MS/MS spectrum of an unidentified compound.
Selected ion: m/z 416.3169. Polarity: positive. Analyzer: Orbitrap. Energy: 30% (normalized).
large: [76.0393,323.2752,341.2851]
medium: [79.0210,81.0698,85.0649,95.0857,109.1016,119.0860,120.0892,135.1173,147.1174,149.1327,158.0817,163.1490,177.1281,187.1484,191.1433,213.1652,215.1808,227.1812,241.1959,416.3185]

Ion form [M+H-H2O]+; neutral M computed as 416.3169 + 17.0033 = 433.3202.
With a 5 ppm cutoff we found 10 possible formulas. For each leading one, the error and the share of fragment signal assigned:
C23H44FNO5 -0.4 ppm, 73%
C26H43NO4 +2.3 ppm, 91%
C24H40FN5O -3.5 ppm, 59%
C20H44N5O3P +4.6 ppm, 82%
m/z 227.1812 is explained by C26H43NO4 as C17H23+; no subformula of C20H44N5O3P matches it.
Note: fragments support C26H43NO4 best. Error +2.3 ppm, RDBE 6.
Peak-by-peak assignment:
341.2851 C24H37O+, loss of glycine (C2H5NO2)
323.2752 C24H35+, loss of C2H7NO3
213.1652 C16H21+, loss of C10H21NO3
119.0860 C9H11+, loss of C17H31NO3
76.0393 C2H6NO2+, loss of C24H36O
Structural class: Lipids and lipid-like molecules > Steroids and steroid derivatives
Pretty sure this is Glycolithocholic acid, C26H43NO4, SMILES CC(CCC(=O)NCC(=O)O)C1CCC2C3CCC4CC(O)CCC4(C)C3CCC12C.
Other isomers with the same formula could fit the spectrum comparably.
